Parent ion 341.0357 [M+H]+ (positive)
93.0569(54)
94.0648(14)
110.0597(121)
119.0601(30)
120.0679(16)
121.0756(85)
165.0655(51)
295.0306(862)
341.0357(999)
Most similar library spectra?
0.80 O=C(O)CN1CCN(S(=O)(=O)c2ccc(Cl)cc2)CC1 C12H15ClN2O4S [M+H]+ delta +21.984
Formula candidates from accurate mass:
C14H13ClN2O4S (-0.1 ppm), C12H7ClF2N6O2 (-0.8 ppm), C10H11F6O4P (-4.4 ppm), C15H14ClO5P (+5.0 ppm); 71 CHNOPSFCl formulas within 5 ppm
Chemical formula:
C14H13ClN2O4S
Major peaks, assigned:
295.0306 C13H12ClN2O2S+, 121.0756 C7H9N2+, 93.0569 C6H7N+
Structure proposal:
O=C(O)CN(Cc1ccccn1)S(=O)(=O)c1cccc(Cl)c1
Instrument:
Orbitrap ID-X
CE:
NCE 20%
